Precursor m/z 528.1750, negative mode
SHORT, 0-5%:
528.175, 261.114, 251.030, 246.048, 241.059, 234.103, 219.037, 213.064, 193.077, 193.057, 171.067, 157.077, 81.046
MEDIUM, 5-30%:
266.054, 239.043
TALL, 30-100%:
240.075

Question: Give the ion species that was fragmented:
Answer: [M-H]-
Question: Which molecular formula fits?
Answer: C28H22F3N7O
Question: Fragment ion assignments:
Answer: 261.114 C16H13N4-, 240.075 C11H9F3N3-, 213.064 C10H8F3N2-, 171.067 C9H7N4-, 157.077 C10H9N2-
Question: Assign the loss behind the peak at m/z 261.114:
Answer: C12H8F3N3O
Question: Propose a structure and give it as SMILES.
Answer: c1cncc(-c2ccnc(Nc3cc(C(=O)Nc4cc(-n5cnc(C)c5)cc(C(F)(F)F)c4)ccc3C)n2)c1
Question: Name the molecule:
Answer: Nilotinib
Question: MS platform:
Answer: Orbitrap ID-X
Question: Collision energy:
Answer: NCE 60
